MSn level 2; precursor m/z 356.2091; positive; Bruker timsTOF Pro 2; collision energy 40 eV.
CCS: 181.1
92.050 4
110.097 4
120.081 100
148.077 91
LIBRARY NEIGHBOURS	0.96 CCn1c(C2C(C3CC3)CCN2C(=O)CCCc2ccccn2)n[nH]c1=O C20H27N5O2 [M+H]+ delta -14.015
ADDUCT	[M+H]+
FORMULA	C19H25N5O2
FRAGMENTS	148.077 C9H10NO+, 120.081 C8H10N+, 110.097 C7H12N+, 92.050 C6H6N+
GROUPS	amide, pyridine, pyrrolidine
SMILES	c1cccnc1CCCC(=O)N1CCC(C2CC2)C1c1n[nH]c(=O)n1C
